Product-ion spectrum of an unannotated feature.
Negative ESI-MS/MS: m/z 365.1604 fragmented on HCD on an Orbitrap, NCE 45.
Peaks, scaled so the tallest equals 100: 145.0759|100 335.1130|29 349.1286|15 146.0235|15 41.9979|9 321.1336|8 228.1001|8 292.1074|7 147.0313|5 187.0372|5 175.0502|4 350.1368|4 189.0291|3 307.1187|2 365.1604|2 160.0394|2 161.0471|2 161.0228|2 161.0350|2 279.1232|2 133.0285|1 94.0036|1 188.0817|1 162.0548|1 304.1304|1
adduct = [M-H]-
formula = C20H22N4O3
smiles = COc1ccc(Cc2n[nH]c(Nc3cc(C)cc(C)c3)nc2=O)cc1OC
